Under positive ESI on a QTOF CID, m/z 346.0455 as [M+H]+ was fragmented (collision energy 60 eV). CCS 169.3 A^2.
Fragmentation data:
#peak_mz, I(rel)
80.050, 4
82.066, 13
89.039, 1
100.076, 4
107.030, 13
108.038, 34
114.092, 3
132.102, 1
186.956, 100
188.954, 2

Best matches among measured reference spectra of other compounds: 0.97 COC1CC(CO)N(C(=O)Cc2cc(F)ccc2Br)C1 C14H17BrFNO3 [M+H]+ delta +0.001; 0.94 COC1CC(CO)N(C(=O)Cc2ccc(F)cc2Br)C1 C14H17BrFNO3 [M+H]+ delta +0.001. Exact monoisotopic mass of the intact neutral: 345.0376. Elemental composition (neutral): C14H17BrFNO3. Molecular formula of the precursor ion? C14H18BrFNO3+. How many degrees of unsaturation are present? 6. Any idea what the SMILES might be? O(C)C1CC(CO)N(C(=O)Cc2ccc(Br)c(F)c2)C1.
